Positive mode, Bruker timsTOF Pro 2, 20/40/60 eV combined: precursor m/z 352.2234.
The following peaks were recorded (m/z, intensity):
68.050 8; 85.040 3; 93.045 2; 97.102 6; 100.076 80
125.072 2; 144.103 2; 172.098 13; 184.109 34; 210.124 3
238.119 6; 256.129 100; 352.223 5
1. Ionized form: [M+H]+
2. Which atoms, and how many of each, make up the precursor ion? C18H30N3O4+
3. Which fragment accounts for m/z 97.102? C7H13+
4. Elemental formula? C18H29N3O4
5. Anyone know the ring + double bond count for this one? 6
6. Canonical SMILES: COC1CC(c2nnc(C)o2)N(C(=O)C(C)OC2CCCC(C)C2)C1
7. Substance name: 1-[(2R,4S)-4-methoxy-2-(5-methyl-1,3,4-oxadiazol-2-yl)pyrrolidin-1-yl]-2-[(3-methylcyclohexyl)oxy]propan-1-one
